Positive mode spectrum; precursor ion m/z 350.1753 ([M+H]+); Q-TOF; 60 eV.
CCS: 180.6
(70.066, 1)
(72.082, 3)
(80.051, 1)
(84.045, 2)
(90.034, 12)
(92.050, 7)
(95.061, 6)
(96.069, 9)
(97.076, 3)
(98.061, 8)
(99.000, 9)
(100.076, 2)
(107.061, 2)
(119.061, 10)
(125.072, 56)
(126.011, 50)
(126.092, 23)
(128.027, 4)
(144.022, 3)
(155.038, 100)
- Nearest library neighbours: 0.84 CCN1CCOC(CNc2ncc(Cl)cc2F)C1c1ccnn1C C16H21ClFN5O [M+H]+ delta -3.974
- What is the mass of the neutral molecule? 349.1669
- Possible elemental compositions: C9H22F3N7O4 (-1.5 ppm), C17H24ClN5O (+3.1 ppm), C17H32ClNS2 (+4.5 ppm), C15H20FN7O2 (+5.1 ppm), C12H26F3N3O3S (+9.5 ppm); 46 CHNOPSFCl formulas within 10 ppm
- Composition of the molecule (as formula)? C17H24ClN5O
- Note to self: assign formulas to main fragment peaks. 155.038 C7H8ClN2+; 126.092 C7H12NO+; 126.011 C6H5ClN+; 125.072 C6H9N2O+; 90.034 C6H4N+
- SMILES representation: CCN1CCOC(CNc2nccc(C)c2Cl)C1c1ccnn1C
- Compound: 3-chloro-N-{[(2S,3S)-4-ethyl-3-(1-methyl-1H-pyrazol-5-yl)morpholin-2-yl]methyl}-4-methylpyridin-2-amine
